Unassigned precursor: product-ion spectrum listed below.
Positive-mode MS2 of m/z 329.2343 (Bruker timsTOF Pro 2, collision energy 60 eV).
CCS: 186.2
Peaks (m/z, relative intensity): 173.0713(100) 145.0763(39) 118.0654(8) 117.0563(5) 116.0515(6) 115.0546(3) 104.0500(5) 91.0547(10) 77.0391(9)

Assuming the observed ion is [M+H]+, M is 329.2343 - 1.0073 = 328.2270 Da.
My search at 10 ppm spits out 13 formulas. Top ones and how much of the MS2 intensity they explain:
C11H30ClFN8 +1.3 ppm, 54%
C16H29FN4O2 -1.3 ppm, 10%
C19H28N4O +2.2 ppm, 94%
C9H26F2N10O +3.4 ppm, 54%
C12H25FN10 +6.9 ppm, 17%
Final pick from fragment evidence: C19H28N4O, at +2.2 ppm, RDBE 8.
Candidate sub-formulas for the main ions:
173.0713 C10H9N2O+, loss of C9H20N2
145.0763 C9H9N2+, loss of C10H20N2O
116.0515 C8H6N+, loss of C11H23N3O
91.0547 C7H7+, loss of C12H22N4O
77.0391 C6H5+, loss of C13H24N4O
Record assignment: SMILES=CCCN1CC(NC(=O)c2cnn3c(C)c(C)ccc23)C(C)(C)C1; formula=C19H28N4O
